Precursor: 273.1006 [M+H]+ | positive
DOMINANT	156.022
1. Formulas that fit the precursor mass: C11H9FN8 (-0.4 ppm), C12H17ClN2O3 (+2.0 ppm), C9H18ClFN2O4 (-2.2 ppm), C10H21FO3S2 (+6.3 ppm), C7H17FN4O4S (-7.8 ppm); 29 CHNOPSFCl formulas within 10 ppm
2. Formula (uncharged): C12H17ClN2O3
3. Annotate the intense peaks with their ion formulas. 156.022 C7H7ClNO+
4. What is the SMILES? CCn1cc(Cl)cc1C(=O)NC(C(=O)O)C(C)C
5. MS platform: Bruker timsTOF Pro 2
6. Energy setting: 20 eV
7. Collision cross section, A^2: 161.7
